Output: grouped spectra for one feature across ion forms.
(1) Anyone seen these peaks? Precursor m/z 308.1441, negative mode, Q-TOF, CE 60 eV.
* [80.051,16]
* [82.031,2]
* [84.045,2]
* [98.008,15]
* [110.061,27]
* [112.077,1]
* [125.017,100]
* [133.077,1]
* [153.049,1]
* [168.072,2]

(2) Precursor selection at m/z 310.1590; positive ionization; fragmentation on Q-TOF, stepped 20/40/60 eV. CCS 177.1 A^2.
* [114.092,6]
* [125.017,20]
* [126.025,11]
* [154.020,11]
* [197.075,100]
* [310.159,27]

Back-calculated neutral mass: 309.1514 from 308.1441 as [M-H]-, 309.1517 from 310.1590 as [M+H]+.
Determine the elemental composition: C15H23N3O2S
Major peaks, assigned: from the [M-H]- precursor, 125.017 C5H5N2S-; 110.061 C6H8NO-; 98.008 C4H4NS-; 80.051 C5H6N-
Inferred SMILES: Cc1nc(CC(C)C)c(NC(=O)N2C3CCC2COC3)s1
Name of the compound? N-[2-methyl-4-(2-methylpropyl)-1,3-thiazol-5-yl]-3-oxa-8-azabicyclo[3.2.1]octane-8-carboxamide
